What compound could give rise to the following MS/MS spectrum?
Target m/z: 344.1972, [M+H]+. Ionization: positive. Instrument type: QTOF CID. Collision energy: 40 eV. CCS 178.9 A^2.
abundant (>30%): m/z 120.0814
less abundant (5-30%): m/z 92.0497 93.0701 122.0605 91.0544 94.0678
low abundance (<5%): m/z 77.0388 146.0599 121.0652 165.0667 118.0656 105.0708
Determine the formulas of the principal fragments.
122.0605 C7H8NO+; 120.0814 C8H10N+; 93.0701 C7H9+; 92.0497 C6H6N+; 91.0544 C7H7+
Identify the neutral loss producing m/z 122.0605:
C12H18N2O2
From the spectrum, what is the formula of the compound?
C19H25N3O3
Functional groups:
methoxy, urea, benzene ring, pyridine
Name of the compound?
3-[(2-methoxypyridin-3-yl)methyl]-1-({2-[(propan-2-yloxy)methyl]phenyl}methyl)urea
SMILES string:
COc1ncccc1CNC(=O)NCc1ccccc1COC(C)C
